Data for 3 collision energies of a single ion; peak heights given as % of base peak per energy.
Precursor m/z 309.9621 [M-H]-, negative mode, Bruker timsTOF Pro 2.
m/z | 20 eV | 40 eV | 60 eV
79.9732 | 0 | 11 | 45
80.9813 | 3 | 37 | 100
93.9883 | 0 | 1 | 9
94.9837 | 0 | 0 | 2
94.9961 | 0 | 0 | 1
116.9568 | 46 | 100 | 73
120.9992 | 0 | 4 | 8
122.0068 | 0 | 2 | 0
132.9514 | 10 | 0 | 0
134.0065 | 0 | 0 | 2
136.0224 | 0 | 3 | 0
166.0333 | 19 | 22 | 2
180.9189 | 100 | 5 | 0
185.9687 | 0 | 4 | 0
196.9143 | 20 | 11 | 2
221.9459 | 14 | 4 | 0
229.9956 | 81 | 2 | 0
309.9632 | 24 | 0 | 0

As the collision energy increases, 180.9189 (C4H2ClO2S2-) gives way to 80.9813 (C4HS-) as the dominant ion.
Fragments: 229.9956 C8H8NO3S2-; 221.9459 C6H5ClNO2S2-; 180.9189 C4H2ClO2S2-; 116.9568 C4H2ClS-; 80.9813 C4HS-; 79.9732 C4S-
Formula: C9H10ClNO5S2
Smiles: O=C(O)C1COCCN1S(=O)(=O)c1ccc(Cl)s1
Name: 4-[(5-chlorothiophen-2-yl)sulfonyl]morpholine-3-carboxylic acid
